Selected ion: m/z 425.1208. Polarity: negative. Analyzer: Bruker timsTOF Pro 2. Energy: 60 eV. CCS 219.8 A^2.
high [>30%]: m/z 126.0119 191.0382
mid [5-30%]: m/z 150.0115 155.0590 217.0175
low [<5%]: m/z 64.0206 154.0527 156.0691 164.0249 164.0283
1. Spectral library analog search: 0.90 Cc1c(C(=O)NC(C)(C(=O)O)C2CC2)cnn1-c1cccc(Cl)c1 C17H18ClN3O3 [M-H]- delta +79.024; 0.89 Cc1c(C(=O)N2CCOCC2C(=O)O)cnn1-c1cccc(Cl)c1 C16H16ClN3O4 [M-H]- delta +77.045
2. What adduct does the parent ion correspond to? [M-H]-
3. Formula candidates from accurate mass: C22H23ClN4OS (-0.1 ppm), C13H24F5N4O2PS (+0.7 ppm), C17H18ClF3N8 (-3.4 ppm), C25H19FN4S (-7.9 ppm); 245 CHNOPSFCl formulas within 10 ppm
4. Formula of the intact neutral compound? C22H23ClN4OS
5. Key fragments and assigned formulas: 217.0175 C11H6ClN2O-; 191.0382 C10H8ClN2-
6. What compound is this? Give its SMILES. Cc1c(C(=O)Nc2ccc(CN3CCSCC3)cc2)cnn1-c1cccc(Cl)c1
